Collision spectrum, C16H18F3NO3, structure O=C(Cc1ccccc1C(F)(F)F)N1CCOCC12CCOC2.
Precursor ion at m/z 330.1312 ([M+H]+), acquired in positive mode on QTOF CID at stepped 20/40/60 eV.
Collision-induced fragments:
330.1319 (1.000)
159.0420 (0.659)
144.1022 (0.145)
109.0451 (0.134)
83.0496 (0.062)
139.0356 (0.056)
126.0918 (0.055)
162.0718 (0.049)
114.0920 (0.028)
116.0711 (0.022)
96.0814 (0.021)
